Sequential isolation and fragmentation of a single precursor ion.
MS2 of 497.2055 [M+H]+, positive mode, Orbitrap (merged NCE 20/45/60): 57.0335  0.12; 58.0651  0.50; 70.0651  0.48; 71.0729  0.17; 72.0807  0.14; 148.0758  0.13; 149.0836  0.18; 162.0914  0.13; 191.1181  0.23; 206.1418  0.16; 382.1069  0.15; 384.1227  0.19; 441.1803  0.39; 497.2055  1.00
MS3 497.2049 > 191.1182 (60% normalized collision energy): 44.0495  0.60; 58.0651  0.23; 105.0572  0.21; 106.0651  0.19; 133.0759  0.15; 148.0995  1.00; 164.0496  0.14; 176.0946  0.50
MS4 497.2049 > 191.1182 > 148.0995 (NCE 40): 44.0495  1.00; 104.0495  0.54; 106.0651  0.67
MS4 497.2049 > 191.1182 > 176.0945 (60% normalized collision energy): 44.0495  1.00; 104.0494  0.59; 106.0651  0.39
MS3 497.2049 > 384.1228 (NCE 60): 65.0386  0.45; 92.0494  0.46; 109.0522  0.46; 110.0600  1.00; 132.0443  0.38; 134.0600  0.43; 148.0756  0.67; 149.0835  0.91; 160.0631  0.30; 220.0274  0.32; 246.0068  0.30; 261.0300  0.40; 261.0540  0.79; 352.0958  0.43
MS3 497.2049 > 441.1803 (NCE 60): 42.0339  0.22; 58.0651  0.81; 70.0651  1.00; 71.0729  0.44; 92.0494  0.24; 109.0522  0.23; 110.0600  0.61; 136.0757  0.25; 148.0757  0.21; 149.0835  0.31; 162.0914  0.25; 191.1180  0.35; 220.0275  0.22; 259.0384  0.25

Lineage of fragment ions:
C25H30ClN6O3+ -(C14H15ClN4O2)-> C11H15N2O+ -(C2H3O)-> C9H12N2+
C25H30ClN6O3+ -(C14H15ClN4O2)-> C11H15N2O+ -(CH3)-> C10H12N2O+
C25H30ClN6O3+ -(C6H11NO)-> C19H19ClN5O2+
C25H30ClN6O3+ -(C3H4O)-> C22H26ClN6O2+
Molecular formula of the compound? C25H29ClN6O3. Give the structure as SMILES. CCC(=O)Nc1cccc(Oc2nc(Nc3ccc(N4CCN(C)CC4)cc3OC)ncc2Cl)c1.
